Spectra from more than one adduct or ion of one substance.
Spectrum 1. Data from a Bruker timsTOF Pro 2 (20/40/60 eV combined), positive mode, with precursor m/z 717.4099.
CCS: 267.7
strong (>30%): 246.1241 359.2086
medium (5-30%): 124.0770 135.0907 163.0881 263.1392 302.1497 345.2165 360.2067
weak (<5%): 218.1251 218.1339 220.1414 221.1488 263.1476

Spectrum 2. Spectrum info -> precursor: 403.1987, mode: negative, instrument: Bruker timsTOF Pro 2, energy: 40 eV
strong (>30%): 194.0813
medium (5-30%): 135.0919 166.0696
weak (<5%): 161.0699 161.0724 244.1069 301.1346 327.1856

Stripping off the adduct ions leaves 358.2013 from 717.4099 as [2M+H]+, 358.2005 from 403.1987 as [M+HCOO]-.
Molecular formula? C19H26N4O3. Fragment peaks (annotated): from the [2M+H]+ precursor, 359.2086 C19H27N4O3+; 302.1497 C16H20N3O3+; 263.1392 C14H19N2O3+; 246.1241 C13H16N3O2+; 124.0770 C7H10NO+. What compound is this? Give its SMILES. Cc1c(C2C(C(=O)NCC3=CCCOC3)CC(=O)N2C2CC2)cnn1C.
